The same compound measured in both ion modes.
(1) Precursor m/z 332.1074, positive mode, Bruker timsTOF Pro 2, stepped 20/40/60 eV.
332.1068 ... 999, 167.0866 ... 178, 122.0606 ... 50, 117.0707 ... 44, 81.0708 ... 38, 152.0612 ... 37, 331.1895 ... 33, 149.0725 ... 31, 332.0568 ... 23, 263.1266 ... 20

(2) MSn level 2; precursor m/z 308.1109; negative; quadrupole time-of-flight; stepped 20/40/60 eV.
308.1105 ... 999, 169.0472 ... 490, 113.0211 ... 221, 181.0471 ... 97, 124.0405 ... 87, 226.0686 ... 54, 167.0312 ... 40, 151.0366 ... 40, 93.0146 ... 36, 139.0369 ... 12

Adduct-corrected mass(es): 309.1182 from 332.1074 as [M+Na]+, 309.1182 from 308.1109 as [M-H]-.
Q: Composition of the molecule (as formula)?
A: C16H17F2NO3
Q: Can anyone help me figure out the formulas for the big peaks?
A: from the [M+Na]+ precursor, 167.0866 C10H12FO+
Q: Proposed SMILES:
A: Cc1ccoc1C(=O)NCC(CO)Cc1ccc(F)c(F)c1
Q: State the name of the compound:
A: N-{2-[(3,4-difluorophenyl)methyl]-3-hydroxypropyl}-3-methylfuran-2-carboxamide
